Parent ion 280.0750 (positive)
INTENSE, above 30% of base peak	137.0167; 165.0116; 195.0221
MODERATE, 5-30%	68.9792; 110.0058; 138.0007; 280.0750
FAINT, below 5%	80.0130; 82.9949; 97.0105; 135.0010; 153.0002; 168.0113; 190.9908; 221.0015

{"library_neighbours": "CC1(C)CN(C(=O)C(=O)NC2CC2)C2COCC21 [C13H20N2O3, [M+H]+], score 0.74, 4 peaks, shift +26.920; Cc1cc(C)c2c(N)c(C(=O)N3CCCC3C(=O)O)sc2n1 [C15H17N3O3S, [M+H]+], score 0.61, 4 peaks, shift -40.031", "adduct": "[M+H]+", "candidate_formulas": "C12H13N3O3S (-0.1 ppm), C9H17ClF3NOS (+2.1 ppm), C12H11ClFN5 (-3.5 ppm), C7H13F4N3O2S (+4.5 ppm); 21 CHNOPSFCl formulas within 5 ppm", "formula": "C12H13N3O3S", "groups": "urea; benzene ring; thiazole", "smiles": "CC(C)NC(=O)Nc1nc2cc3c(cc2s1)OCO3", "instrument": "Orbitrap ID-X, MSn scans merged into one pseudo-MS2", "collision_energy": "stepped or merged NCE 20/30/40/60"}
